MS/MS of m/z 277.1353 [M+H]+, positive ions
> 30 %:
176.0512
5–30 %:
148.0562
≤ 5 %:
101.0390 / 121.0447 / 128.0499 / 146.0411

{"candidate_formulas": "C15H17FN2O2 (+2.2 ppm), C13H22FO3P (-3.8 ppm), C15H20N2OS (-5.8 ppm); 19 CHNOPSFCl formulas within 10 ppm", "formula": "C15H17FN2O2", "smiles": "CCOC1CN(C(=O)c2cn(C)c3ccc(F)cc23)C1", "instrument": "Bruker timsTOF Pro 2", "collision_energy": "40 eV", "ccs": "164.1"}
